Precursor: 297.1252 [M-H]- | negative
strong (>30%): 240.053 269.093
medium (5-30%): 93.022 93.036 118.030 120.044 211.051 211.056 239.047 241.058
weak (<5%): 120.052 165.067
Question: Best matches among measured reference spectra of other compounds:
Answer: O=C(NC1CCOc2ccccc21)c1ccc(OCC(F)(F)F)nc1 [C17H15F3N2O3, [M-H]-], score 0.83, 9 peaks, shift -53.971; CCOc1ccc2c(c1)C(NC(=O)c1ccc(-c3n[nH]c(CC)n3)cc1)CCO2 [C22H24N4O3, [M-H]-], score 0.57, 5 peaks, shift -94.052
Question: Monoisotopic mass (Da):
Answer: 298.1317
Question: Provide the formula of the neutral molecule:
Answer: C17H18N2O3
Question: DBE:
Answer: 10
Question: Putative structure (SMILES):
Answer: CCOc1ccc(C(=O)NC2CCOc3ccccc32)cn1
Question: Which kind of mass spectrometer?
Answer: Bruker timsTOF Pro 2
Question: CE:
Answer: 40 eV
Question: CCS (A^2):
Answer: 177.5
